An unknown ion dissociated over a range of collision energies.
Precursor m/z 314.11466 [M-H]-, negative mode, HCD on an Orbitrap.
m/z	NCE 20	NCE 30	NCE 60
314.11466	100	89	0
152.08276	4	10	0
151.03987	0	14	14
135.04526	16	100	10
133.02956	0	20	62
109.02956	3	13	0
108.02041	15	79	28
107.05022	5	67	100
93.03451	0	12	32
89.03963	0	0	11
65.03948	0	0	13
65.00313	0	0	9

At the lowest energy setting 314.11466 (C16H16N3O4-) is the base peak; at the highest, 107.05022 (C7H7O-) is.
Annotate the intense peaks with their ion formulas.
151.03987 C8H7O3-, 135.04526 C8H7O2-, 133.02956 C8H5O2-, 109.02956 C6H5O2-, 108.02041 C4H2N3O-, 107.05022 C7H7O-, 93.03451 C6H5O-, 89.03963 C7H5-
Which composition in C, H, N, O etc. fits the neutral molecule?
C16H17N3O4
Structure, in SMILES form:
C1CC(n2cc(NC(=O)Cc3ccc4c(c3)OCO4)cn2)CO1
